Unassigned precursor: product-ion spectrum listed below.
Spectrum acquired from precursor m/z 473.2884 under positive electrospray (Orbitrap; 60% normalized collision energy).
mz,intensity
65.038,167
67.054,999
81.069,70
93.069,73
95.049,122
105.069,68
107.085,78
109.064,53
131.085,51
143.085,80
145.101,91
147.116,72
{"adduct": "[M+H]+", "formula": "C28H40O6", "name": "Dihydrowithaferin A", "smiles": "CC1=C(CO)C(=O)OC(C(C)C2CCC3C4CC5OC56C(O)CCC(=O)C6(C)C4CCC23C)C1"}
